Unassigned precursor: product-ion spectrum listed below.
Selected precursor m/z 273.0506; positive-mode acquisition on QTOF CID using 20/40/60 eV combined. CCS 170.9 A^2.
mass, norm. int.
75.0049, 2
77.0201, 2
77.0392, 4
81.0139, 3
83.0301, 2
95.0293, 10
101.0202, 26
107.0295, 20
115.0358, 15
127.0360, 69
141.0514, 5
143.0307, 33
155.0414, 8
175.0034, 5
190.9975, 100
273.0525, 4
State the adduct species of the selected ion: [M+H]+. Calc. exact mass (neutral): 272.0431. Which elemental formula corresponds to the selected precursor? C11H11F2N2O2S+. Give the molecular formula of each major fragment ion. 190.9975 C7H5F2O2S+, 127.0360 C7H5F2+, 107.0295 C7H4F+. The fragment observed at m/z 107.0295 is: C7H4F+. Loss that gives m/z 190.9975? C4H6N2. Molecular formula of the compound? C11H10F2N2O2S. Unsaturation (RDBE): 7. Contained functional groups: nitrile, sulfonamide, benzene ring, aryl fluoride. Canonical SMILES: Cc1cc(S(=O)(=O)NC2(C#N)CC2)c(F)cc1F. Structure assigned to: N-(1-cyanocyclopropyl)-2,4-difluoro-5-methylbenzene-1-sulfonamide.
